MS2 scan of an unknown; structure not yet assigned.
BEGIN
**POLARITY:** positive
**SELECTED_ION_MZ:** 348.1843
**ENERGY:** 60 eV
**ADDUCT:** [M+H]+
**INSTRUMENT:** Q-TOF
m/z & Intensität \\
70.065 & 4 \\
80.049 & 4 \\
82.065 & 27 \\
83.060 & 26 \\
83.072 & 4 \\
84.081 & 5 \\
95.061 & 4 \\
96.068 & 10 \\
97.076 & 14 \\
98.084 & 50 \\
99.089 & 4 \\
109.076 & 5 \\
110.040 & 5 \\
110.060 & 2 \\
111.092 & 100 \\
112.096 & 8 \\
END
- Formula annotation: C17H22FN5O2
- Putative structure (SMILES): Cc1noc(CN2CCN(CCC(=O)Nc3ccccc3F)CC2)n1
